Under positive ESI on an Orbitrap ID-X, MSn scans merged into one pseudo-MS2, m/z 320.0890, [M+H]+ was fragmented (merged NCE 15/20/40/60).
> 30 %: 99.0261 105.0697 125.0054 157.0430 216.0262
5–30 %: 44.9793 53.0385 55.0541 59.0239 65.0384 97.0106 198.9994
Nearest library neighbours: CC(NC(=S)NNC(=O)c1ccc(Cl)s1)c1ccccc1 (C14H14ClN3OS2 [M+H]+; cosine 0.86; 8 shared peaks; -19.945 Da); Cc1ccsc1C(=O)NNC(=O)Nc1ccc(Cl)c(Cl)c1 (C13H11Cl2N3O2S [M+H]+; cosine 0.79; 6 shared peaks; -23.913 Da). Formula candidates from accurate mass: C15H17N3OS2 (+1.3 ppm), C12H13ClF3N5 (+1.8 ppm), C9H14ClF4N5O (-1.8 ppm), C9H15Cl2N9 (-3.2 ppm); 33 CHNOPSFCl formulas within 5 ppm. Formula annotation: C15H17N3OS2. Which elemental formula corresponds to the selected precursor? C15H18N3OS2+. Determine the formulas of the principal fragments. 216.0262 C7H10N3OS2+, 157.0430 C6H9N2OS+, 125.0054 C6H5OS+, 105.0697 C8H9+, 99.0261 C5H7S+. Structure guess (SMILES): c1sc(C)cc1C(=O)NNC(=S)NC(C)c1ccccc1.
